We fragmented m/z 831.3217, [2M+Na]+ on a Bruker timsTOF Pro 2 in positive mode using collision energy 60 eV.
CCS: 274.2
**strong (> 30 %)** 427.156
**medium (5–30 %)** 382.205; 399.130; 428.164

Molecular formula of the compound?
C20H22F2N4O3
